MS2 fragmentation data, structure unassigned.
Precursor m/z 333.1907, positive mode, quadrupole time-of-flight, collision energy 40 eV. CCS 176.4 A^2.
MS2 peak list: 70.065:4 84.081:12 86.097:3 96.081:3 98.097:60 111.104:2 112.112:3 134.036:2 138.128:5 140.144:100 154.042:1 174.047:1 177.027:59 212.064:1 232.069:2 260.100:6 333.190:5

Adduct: [M+H]+
Formula: C15H23F3N4O
Smiles: C(CCC)N1CCC(NC(=O)c2cn(C)nc2C(F)(F)F)CC1
